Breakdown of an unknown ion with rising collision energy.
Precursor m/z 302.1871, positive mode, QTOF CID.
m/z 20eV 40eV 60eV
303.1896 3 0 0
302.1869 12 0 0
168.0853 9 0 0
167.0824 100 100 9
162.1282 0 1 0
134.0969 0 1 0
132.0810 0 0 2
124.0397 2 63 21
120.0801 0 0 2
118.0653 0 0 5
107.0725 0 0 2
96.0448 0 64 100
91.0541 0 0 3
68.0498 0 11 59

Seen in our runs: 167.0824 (C8H11N2O2+) tops the low-energy scan, 96.0448 (C5H6NO+) tops the high-energy scan.
adduct: [M+H]+
fragments: 167.0824 C8H11N2O2+, 124.0397 C6H6NO2+, 96.0448 C5H6NO+, 68.0498 C4H6N+
formula: C17H23N3O2
smiles: CCN(CCNC(=O)c1oc(C)nc1C)c1ccccc1C
